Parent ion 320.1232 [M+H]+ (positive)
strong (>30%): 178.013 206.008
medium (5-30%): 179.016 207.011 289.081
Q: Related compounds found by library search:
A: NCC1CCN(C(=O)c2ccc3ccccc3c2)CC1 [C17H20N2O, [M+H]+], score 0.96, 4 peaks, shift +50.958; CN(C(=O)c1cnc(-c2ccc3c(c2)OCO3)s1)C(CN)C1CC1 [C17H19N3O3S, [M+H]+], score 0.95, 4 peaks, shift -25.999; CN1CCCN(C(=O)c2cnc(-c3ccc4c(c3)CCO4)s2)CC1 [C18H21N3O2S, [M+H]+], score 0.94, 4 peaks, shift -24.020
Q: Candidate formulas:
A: C8H20ClF2N7S (+0.5 ppm), C16H18FN3OS (+1.4 ppm), C13H16F3N3O3 (+4.8 ppm), C12H18FN3O6 (-6.4 ppm), C16H15F2N3O2 (+8.4 ppm); 49 CHNOPSFCl formulas within 10 ppm
Q: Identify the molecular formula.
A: C16H18FN3OS
Q: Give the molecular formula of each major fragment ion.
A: 289.081 C15H14FN2OS+; 206.008 C10H5FNOS+; 178.013 C9H5FNS+
Q: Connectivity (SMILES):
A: CNC1CCCN(C(=O)c2cnc(-c3ccccc3F)s2)C1
Q: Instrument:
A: Bruker timsTOF Pro 2
Q: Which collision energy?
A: 40 eV
Q: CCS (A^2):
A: 177.2
